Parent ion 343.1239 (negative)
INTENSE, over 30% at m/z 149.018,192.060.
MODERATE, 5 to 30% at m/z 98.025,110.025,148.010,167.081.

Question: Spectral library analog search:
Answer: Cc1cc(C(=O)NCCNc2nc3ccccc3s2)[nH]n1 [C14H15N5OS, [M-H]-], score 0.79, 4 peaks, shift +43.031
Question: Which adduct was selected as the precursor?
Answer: [M-H]-
Question: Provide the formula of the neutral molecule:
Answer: C17H20N4O2S
Question: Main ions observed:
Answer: 192.060 C9H10N3S-, 167.081 C8H11N2O2-, 149.018 C7H5N2S-, 148.010 C7H4N2S-, 98.025 C4H4NO2-
Question: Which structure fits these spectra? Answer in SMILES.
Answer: O=C(NCCNc1nc2ccccc2s1)C1CC(=O)N(C2CC2)C1
Question: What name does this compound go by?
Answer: N-{2-[(1,3-benzothiazol-2-yl)amino]ethyl}-1-cyclopropyl-5-oxopyrrolidine-3-carboxamide
Question: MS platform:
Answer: Bruker timsTOF Pro 2
Question: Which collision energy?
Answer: 40 eV
Question: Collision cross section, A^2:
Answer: 177.8
